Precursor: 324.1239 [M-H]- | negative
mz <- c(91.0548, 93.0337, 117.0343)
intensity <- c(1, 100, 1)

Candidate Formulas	C19H19NO4 (-0.7 ppm), C12H16FN7O3 (+4.0 ppm), C8H20F4N5O2P (+6.5 ppm), C11H24ClN5O2S (-8.4 ppm), C15H23N3OS2 (+9.0 ppm); 45 CHNOPSFCl formulas within 10 ppm
Formula	C19H19NO4
Rdbe	11
Smiles	O=C(O)c1cccc(CC(=O)N2CCC(Oc3ccccc3)C2)c1
Instrument	Bruker timsTOF Pro 2
Collision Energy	40 eV
Ccs	198.5
